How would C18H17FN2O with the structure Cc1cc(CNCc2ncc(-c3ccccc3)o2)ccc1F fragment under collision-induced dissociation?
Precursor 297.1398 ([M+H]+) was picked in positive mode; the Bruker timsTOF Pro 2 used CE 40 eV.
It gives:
77.039 7 C6H5+
103.055 50 C8H7+
105.034 4
123.061 100 C8H8F+
146.061 3 C9H8NO+
158.060 6 C10H8NO+
